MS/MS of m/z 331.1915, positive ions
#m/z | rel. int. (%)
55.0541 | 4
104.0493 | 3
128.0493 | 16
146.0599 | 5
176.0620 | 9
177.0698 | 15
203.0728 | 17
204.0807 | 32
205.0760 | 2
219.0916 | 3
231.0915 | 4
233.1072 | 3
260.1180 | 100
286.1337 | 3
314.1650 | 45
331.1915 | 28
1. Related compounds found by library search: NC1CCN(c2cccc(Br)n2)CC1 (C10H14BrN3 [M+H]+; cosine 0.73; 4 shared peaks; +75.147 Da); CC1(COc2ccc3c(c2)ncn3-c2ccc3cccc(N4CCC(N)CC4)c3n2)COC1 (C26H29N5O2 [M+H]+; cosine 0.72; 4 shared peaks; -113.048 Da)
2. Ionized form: [M+H]+
3. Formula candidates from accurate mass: C17H27FO5 (-0.1 ppm), C21H22N4 (-0.7 ppm), C13H26N6O2S (+1.3 ppm), C8H21F3N10O (-2.9 ppm), C20H26O4 (+3.4 ppm); 17 CHNOPSFCl formulas within 5 ppm
4. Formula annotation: C21H22N4
5. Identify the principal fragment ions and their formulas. 314.1650 C21H20N3+, 286.1337 C19H16N3+, 260.1180 C17H14N3+, 231.0915 C16H11N2+, 55.0541 C4H7+
6. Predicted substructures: primary amine; benzene ring; piperidine
7. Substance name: 1-(5,6-DIPHENYLPYRAZIN-2-YL)PIPERIDIN-4-AMINE
8. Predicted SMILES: NC1CCN(c2cnc(-c3ccccc3)c(-c3ccccc3)n2)CC1
9. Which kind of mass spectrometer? Orbitrap ID-X, MSn scans merged into one pseudo-MS2
10. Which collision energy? merged NCE 20/30/40/60
